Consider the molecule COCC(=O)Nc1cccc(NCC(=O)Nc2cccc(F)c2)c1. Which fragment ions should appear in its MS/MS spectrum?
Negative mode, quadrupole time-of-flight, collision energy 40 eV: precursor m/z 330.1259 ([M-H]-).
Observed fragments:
strong (>30%): 110.0413 [C6H5FN-]
medium (5-30%): 90.0351 [C6H4N-] 119.0621 147.0570 191.0833
weak (<5%): 179.0824 [C9H11N2O2-]
